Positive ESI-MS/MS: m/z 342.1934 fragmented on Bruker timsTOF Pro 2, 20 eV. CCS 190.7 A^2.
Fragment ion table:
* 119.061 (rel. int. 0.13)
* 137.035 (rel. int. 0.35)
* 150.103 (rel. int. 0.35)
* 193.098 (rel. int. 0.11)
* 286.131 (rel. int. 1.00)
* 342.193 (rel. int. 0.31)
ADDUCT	[M+H]+
CANDIDATE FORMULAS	C10H25ClFN9O (+1.9 ppm), C18H23N5O2 (+2.8 ppm), C15H27ClF3N3 (+4.6 ppm); 32 CHNOPSFCl formulas within 10 ppm
FORMULA	C18H23N5O2
GROUPS	urea; pyridine; pyrazole; alkyne
SMILES	C#CCn1cc(CN(C)C(=O)Nc2ccc(OCC(C)C)nc2)cn1
NAME	3-methyl-1-[6-(2-methylpropoxy)pyridin-3-yl]-3-{[1-(prop-2-yn-1-yl)-1H-pyrazol-4-yl]methyl}urea
